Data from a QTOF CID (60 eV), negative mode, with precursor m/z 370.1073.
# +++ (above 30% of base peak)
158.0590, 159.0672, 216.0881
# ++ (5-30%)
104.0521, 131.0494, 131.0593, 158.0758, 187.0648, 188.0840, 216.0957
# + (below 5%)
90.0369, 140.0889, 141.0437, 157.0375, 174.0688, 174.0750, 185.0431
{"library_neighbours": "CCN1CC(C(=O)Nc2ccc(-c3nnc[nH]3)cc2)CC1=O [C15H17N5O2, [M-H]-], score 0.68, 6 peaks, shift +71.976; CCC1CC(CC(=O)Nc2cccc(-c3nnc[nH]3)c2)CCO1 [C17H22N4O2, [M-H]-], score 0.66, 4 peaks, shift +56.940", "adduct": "[M+Cl]-", "neutral_mass": "335.1382", "formula": "C18H17N5O2", "smiles": "c1cc(NC(=O)CNC(=O)Cc2ccccc2)ccc1-c1nnc[nH]1"}
